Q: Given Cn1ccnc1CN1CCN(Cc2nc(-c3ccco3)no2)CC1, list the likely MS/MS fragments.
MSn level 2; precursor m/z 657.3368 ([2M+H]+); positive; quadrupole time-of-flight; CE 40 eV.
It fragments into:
abundant: 329.171 [C16H21N6O2+]
less abundant: 95.060 [C5H7N2+],193.147
low abundance: 97.076 [C5H9N2+],99.089,194.143
